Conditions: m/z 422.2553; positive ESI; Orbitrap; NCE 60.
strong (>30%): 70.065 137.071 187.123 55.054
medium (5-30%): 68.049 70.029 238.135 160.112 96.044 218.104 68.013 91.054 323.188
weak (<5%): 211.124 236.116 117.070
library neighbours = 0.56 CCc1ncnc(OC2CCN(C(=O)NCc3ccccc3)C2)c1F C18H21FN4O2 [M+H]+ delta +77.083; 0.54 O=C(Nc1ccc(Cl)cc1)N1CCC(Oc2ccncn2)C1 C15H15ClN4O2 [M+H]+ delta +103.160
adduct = [M+H]+
candidate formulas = C17H36F4N3O2P (-0.2 ppm), C24H31N5O2 (+0.6 ppm), C12H34F2N9O3P (-2.4 ppm); 26 CHNOPSFCl formulas within 5 ppm
formula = C24H31N5O2
fragments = 238.135 C15H16N3+, 218.104 C10H12N5O+, 160.112 C11H14N+, 96.044 C5H6NO+, 70.065 C4H8N+, 70.029 C3H4NO+, 68.049 C4H6N+, 55.054 C4H7+
smiles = C1CCC(c2ccccc2)CN1c1nc(C(=O)NCC2CC2)cc(N2CCC(O)C2)n1
